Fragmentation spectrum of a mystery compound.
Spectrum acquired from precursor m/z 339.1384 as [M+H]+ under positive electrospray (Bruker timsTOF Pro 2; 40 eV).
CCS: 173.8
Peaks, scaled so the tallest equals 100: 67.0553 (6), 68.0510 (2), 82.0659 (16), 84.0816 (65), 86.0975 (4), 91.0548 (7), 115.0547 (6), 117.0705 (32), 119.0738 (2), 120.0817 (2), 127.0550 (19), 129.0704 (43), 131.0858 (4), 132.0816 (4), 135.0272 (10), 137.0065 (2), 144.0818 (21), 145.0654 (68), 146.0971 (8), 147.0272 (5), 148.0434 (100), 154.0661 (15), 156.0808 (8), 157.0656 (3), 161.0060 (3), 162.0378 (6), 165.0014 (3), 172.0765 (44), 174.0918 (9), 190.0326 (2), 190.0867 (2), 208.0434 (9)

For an [M+H]+ ion, the uncharged species has mass 339.1384 - 1.0073 = 338.1311 Da.
Got 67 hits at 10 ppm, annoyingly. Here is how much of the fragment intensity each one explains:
C14H16F2N6O2 +2.5 ppm, 92%
C16H22N2O4S +3.2 ppm, 97%
C14H19FN6OS -4.1 ppm, 96%
Result: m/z 165.0014 explained (C8H5O2S+, C16H22N2O4S); not explained (C14H19FN6OS).
Selected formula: C16H22N2O4S (error +3.2 ppm, RDBE 7).
Fragment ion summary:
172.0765 C11H10NO+, loss of C5H13NO3S
148.0434 C5H10NO2S+, loss of C11H13NO2
145.0654 C10H9O+, loss of C6H14N2O3S
129.0704 C10H9+, loss of C6H14N2O4S
84.0816 C5H10N+, loss of C11H13NO4S
Portions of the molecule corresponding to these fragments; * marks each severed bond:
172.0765 *C(=O)C1CN(*)CC1c1ccccc1
148.0434 *S(=O)(=O)N1CCC(C)C1
84.0816 *N1CCC(C)C1
These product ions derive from c1ccccc1C1CN(S(=O)(=O)N2CCC(C)C2)CC1C(=O)O, molecular formula C16H22N2O4S.
